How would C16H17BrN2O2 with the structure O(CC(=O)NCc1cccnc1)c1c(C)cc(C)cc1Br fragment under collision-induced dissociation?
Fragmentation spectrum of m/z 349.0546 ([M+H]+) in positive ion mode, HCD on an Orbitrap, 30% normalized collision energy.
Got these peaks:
92.049;6
93.057;36
107.060;91
109.076;12
120.044;11
149.071;4
150.079;100
151.087;2
161.060;13
162.068;12
270.137;2
349.054;49
